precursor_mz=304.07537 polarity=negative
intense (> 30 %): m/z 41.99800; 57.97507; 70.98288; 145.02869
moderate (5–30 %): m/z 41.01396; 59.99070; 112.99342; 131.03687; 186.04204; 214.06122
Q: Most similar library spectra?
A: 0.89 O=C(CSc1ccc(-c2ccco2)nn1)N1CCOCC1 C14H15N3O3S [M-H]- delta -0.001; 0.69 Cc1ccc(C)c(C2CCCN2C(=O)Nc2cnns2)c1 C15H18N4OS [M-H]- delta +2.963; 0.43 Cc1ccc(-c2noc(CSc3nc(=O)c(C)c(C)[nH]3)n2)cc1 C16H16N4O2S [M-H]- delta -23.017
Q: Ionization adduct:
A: [M-H]-
Q: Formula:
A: C14H15N3O3S
Q: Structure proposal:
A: COc1ccc(Cc2n[nH]c(SCC(C)=O)nc2=O)cc1
Q: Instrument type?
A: Orbitrap ID-X
Q: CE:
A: NCE 60
